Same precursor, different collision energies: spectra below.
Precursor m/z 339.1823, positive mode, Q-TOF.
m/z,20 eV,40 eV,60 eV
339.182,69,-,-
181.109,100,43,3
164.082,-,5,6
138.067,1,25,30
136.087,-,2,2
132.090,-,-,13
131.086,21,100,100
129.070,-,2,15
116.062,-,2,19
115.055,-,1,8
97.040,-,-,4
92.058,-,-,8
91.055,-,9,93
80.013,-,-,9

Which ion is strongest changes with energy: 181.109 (C8H13N4O+) at the low end, 131.086 (C10H11+) at the high end.
Adduct: [M+H]+
Formula: C19H22N4O2
Smiles: O=C(C1CCCc2ccccc21)N1CCN(c2ccc(=O)[nH]n2)CC1
